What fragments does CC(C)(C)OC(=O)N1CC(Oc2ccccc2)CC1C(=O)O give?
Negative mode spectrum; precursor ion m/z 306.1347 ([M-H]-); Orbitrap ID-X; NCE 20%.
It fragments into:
{"x": [306.134, 93.034, 212.092, 206.081, 168.102, 73.065, 68.050, 232.061],
 "abundance": [1.00, 0.59, 0.36, 0.15, 0.08, 0.07, 0.05, 0.04],
 "ann": ["C16H20NO5-", "C6H5O-", "C10H14NO4-", "C11H12NO3-", "C9H14NO2-", "C4H9O-", "C4H6N-", "C12H10NO4-"]}
